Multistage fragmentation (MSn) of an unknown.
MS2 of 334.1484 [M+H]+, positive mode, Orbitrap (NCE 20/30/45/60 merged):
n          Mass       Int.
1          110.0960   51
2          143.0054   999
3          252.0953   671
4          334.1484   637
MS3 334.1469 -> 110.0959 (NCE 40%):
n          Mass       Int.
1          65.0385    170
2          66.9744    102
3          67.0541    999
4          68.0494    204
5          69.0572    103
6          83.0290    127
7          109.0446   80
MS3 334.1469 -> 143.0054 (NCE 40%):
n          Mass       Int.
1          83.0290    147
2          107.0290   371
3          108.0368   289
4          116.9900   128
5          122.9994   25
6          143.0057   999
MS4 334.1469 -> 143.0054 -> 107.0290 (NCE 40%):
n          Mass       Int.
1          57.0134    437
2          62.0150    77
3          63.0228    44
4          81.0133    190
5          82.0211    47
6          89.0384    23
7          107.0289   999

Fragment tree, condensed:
C18H22ClFN3+ -(C11H10ClFN2)-> C7H12N+
C18H22ClFN3+ -(C11H17N3)-> C7H5ClF+ -(ClH)-> C7H4F+
1. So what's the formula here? C18H21ClFN3
2. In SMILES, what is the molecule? Cc1cnn(C2CC3CCC(C2)N3Cc2c(F)cccc2Cl)c1
